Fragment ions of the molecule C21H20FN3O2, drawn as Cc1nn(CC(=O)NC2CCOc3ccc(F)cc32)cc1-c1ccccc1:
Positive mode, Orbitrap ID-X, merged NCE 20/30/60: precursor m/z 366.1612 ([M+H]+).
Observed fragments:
<pre>
151.0554 : 100 = C9H8FO+;
123.0602 : 47 = C8H8F+;
103.0539 : 37 = C8H7+;
216.1136 : 18 = C12H14N3O+;
171.0918 : 9 = C11H11N2+;
133.0447 : 2 = C9H6F+;
109.0446 : 2 = C7H6F+;
95.0489 : 2
</pre>
